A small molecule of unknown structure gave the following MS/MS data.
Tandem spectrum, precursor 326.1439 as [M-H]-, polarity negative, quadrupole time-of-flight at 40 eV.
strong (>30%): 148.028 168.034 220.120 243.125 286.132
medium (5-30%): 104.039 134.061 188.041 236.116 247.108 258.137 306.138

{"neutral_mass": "327.1507", "neutral_losses": "FH (hydrogen fluoride) to 306.138", "formula": "C14H19F2N5O2", "smiles": "Cn1ccc(N2CCCC(NC(=O)NC3CC(F)(F)C3)C2=O)n1"}
